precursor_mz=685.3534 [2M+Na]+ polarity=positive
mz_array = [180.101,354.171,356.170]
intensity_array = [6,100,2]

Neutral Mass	331.1817
Formula	C16H29NO4S
Fragments	354.171 C16H29NNaO4S+
Groups	amide, sulfone
Smiles	O=C(NCC1CCCO1)C(C)S(=O)(=O)C1CCC(C)(C)CC1
Name	2-[(4,4-dimethylcyclohexyl)sulfonyl]-N-[(oxolan-2-yl)methyl]propanamide
Instrument	Bruker timsTOF Pro 2
Collision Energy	40 eV
Ccs	258.6
